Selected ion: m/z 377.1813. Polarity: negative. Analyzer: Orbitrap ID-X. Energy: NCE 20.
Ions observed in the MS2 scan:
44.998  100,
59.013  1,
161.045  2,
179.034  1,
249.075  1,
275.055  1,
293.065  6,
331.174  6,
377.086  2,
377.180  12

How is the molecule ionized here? [M+HCOO]-
Composition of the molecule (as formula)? C16H28O7
What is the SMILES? C1(O)C(O)C(CO)OC(OC2CC3CCC2(C)OC3(C)C)C1O
Identify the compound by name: (1R,4S,6R)-1,3,3-Trimethyl-2-oxabicyclo[2.2.2]oct-6-yl beta-D-glucopyranoside
